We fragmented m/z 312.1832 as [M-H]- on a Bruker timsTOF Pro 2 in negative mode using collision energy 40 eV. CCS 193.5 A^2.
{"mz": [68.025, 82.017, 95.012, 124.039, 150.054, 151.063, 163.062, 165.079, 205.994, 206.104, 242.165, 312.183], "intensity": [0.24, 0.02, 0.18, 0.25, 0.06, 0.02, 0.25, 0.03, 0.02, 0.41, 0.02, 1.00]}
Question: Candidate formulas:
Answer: C17H23N5O (+0.7 ppm), C10H28N5O4P (+8.3 ppm), C9H24FN7O4 (+9.9 ppm); 18 CHNOPSFCl formulas within 10 ppm
Question: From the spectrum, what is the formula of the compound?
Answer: C17H23N5O
Question: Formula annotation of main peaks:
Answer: 206.104 C9H12N5O-; 163.062 C7H7N4O-; 150.054 C6H6N4O-; 124.039 C4H4N4O-; 95.012 C3HN3O-; 68.025 C2H2N3-
Question: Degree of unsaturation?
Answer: 9
Question: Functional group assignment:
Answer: amide; tertiary amine; benzene ring; piperidine
Question: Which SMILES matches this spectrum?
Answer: Cc1ccc(CN2CCC(CNC(=O)c3c[nH]nn3)CC2)cc1
